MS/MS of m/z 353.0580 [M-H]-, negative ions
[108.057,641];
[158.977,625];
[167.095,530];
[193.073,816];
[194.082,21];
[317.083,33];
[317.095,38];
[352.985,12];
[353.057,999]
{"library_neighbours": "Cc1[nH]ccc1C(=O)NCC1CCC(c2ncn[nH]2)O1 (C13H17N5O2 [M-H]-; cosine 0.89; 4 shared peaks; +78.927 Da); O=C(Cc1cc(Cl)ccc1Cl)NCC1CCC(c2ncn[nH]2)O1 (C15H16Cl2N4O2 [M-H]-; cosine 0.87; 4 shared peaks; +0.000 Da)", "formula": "C15H16Cl2N4O2", "fragments": "317.083 C15H14ClN4O2-, 193.073 C8H9N4O2-, 167.095 C7H11N4O-, 158.977 C7H5Cl2-, 108.057 C5H6N3-", "smiles": "O=C(Cc1c(Cl)cccc1Cl)NCC1CCC(c2ncn[nH]2)O1", "instrument": "Bruker timsTOF Pro 2", "collision_energy": "20/40/60 eV combined", "ccs": "186.7"}
